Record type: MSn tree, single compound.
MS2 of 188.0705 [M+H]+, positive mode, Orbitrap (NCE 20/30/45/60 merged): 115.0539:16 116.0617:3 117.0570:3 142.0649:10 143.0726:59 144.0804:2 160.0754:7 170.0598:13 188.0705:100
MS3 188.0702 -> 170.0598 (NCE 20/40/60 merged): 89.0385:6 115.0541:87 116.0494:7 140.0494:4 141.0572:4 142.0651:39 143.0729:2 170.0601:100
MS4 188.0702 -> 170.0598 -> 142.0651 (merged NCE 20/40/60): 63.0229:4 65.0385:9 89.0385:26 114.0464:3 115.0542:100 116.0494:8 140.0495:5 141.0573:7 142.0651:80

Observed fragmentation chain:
C11H10NO2+ -(H2O)-> C11H8NO+ -(CO)-> C10H8N+
Formula	C11H9NO2
Smiles	O=C(O)Cc1cnc2ccccc2c1
Name	2-(QUINOLIN-3-YL)ACETIC ACID
